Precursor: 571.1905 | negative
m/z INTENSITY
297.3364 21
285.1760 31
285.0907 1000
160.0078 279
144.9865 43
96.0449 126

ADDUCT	[2M-H]-
FORMULA	C12H18N2O4S
FRAGMENTS	285.0907 C12H17N2O4S-, 160.0078 C5H6NO3S-, 96.0449 C5H6NO-
RDBE	5
SMILES	CNS(=O)(=O)c1ccc(C(=O)NCC2(C)CCC2)o1
INSTRUMENT	Bruker timsTOF Pro 2
COLLISION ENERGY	40 eV
CCS	222.1
